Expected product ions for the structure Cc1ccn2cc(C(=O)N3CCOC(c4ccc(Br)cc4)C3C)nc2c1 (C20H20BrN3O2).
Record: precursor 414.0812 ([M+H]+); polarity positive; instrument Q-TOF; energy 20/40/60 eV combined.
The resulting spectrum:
s (30-100%): 159.0560 [C9H7N2O+] 414.0816 [C20H21BrN3O2+]
m (5-30%): 77.0396 [C6H5+] 104.0501 131.0611 [C8H7N2+] 158.0720 [C9H8N3+] 177.0666 202.0982 [C11H12N3O+]
w (0-5%): 116.0628 [C9H8+] 203.0935 [C12H13NO2+] 238.0231 [C11H13BrN+] 329.0312
CCS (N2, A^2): 188.1
